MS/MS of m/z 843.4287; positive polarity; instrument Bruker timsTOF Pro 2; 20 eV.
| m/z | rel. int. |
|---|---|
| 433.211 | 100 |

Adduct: [2M+Na]+
Formula: C24H30N2O4
